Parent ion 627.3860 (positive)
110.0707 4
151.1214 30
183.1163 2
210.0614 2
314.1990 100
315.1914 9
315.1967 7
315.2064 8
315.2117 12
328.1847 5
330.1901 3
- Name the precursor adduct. [2M+H]+
- Computed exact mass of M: 313.1903
- MolecularFormula: C17H23N5O
- Which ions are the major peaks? 314.1990 C17H24N5O+; 151.1214 C9H15N2+
- What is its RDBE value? 9
- Putative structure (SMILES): CC(C)c1nc2c(n1C)CCN(CC(=O)Nc1cccnc1)C2
- Instrument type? Bruker timsTOF Pro 2
- CE: 40 eV
- CCS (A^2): 253.4
